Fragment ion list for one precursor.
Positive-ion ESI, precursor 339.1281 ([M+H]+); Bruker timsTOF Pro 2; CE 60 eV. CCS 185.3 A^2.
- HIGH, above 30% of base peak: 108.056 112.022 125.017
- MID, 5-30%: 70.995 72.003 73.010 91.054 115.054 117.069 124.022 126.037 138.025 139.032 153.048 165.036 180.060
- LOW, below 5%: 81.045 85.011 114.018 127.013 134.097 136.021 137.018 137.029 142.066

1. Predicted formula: C18H18N4OS
2. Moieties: amide; benzene ring; pyrazole; thiazole
3. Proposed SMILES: Cc1nc(-c2cnn(C)c2)sc1C(=O)NC1(c2ccccc2)CC1
